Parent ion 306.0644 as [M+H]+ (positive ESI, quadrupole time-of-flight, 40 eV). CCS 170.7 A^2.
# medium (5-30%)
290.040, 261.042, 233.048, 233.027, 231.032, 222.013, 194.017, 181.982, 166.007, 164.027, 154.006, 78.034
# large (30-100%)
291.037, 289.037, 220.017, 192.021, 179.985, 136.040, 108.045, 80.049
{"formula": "C14H12ClN3O3", "precursor_ion": "C14H13ClN3O3+", "smiles": "Cn1ccc(C(=O)Nc2cc(Cl)ccc2C(N)=O)cc1=O"}
